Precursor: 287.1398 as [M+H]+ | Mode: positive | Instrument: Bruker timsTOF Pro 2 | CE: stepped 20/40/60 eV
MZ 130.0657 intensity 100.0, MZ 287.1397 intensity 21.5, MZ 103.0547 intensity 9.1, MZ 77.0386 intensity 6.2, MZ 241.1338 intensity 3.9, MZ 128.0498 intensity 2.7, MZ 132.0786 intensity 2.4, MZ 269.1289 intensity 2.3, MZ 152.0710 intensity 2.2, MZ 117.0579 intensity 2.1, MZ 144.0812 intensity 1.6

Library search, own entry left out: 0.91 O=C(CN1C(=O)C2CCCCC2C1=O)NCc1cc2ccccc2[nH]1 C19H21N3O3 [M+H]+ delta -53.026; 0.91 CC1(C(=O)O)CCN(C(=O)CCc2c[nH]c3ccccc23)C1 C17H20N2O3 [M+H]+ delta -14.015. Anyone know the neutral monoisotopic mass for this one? 286.1317. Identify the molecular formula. C16H18N2O3. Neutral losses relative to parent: CH2O2 (formic acid (or H2O + CO)) to 241.1338. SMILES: O=C(O)C1CCCN(C(=O)Cn2ccc3ccccc32)C1. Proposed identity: 1-[2-(1H-indol-1-yl)acetyl]piperidine-3-carboxylic acid.
